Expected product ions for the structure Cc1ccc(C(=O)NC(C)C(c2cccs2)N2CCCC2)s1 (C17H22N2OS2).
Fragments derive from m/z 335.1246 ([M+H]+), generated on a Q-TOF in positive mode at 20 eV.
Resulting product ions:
strong (>30%): 124.076 125.006 264.052
medium (5-30%): 228.103 266.049 335.125
weak (<5%): 127.002 166.032
CCS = 177.0
